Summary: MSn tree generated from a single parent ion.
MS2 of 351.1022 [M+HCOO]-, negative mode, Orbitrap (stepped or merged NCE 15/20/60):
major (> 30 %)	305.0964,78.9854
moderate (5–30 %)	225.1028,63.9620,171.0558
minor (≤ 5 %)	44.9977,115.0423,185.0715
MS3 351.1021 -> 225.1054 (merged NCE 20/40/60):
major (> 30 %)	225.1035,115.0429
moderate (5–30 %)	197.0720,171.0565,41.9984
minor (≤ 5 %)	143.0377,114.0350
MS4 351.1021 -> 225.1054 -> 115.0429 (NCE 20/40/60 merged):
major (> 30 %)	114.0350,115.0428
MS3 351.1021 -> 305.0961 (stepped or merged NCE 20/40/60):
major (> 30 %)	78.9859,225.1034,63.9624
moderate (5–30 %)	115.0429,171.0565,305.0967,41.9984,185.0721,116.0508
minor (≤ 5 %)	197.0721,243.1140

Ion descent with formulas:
C16H19N2O5S- -(CH2O2)-> C15H17N2O3S-
MolecularFormula: C15H18N2O3S. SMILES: CS(=O)(=O)C1CCCN(C(=O)c2ccc3cc[nH]c3c2)C1.
